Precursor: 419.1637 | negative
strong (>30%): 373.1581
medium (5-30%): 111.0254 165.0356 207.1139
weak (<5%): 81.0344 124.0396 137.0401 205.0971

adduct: [M+HCOO]-
formula: C20H23FN2O4
groups: amide, benzene ring, piperidine, furan, aryl fluoride
smiles: Cc1occc1C(=O)NC1CCN(C(=O)C(C)Oc2cccc(F)c2)CC1
instrument: Bruker timsTOF Pro 2
collision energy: 20/40/60 eV combined
ccs: 203.7
